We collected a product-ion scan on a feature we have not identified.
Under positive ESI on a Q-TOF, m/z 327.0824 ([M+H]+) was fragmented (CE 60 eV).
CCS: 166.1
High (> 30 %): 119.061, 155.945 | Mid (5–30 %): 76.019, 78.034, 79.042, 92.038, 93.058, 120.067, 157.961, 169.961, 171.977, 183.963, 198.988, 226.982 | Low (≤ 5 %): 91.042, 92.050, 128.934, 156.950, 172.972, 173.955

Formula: C13H19BrN4O
Smiles: c1nc(N(C)C)c(C(=O)N2CCC(CN)C2)cc1Br
